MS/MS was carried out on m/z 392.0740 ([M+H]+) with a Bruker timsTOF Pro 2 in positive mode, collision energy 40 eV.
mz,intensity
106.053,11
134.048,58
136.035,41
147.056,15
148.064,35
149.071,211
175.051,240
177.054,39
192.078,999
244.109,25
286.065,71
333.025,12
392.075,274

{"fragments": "286.065 C14H12N3O2S+, 192.078 C9H10N3O2+, 175.051 C9H7N2O2+, 149.071 C8H9N2O+, 134.048 C7H6N2O+", "formula": "C17H17N3O4S2", "groups": "amide, sulfone, methoxy, pyridine, thiophene, imidazole", "smiles": "COc1ccn2c(C(=O)NC3CC(C)S(=O)(=O)c4sccc43)cnc2c1"}
